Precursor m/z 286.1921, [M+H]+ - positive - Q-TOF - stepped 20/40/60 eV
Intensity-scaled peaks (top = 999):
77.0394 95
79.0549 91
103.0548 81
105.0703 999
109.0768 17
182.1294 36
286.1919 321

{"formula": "C17H23N3O", "smiles": "CNC(=O)CCc1c(C)nn(Cc2ccc(C)cc2)c1C"}
